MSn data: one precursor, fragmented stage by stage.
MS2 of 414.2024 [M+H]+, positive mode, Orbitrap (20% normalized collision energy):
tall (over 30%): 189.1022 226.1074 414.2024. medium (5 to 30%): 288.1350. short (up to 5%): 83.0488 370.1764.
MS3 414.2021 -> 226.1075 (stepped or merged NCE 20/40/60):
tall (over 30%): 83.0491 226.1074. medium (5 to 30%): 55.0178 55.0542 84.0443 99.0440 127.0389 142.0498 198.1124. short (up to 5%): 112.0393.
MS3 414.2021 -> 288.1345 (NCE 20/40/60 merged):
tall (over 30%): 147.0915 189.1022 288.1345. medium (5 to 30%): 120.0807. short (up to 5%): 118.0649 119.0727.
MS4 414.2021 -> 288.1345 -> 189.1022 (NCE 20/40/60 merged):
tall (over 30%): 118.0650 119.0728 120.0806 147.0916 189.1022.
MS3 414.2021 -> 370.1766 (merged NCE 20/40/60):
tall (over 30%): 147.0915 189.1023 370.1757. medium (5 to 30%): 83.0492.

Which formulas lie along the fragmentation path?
C22H28N3O5+ -(C11H12N2O)-> C11H16NO4+
C22H28N3O5+ -(C7H10O2)-> C15H18N3O3+ -(C4H5NO2)-> C11H13N2O+
C22H28N3O5+ -(C2H4O)-> C20H24N3O4+
FORMULA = C22H27N3O5
SMILES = CC(=O)N1CCc2cc(N3CC(C(=O)N4CCC5(CC4)OCCO5)CC3=O)ccc21
NAME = 1-(1-ACETYL-2,3-DIHYDRO-1H-INDOL-5-YL)-4-{1,4-DIOXA-8-AZASPIRO[4.5]DECANE-8-CARBONYL}PYRROLIDIN-2-ONE
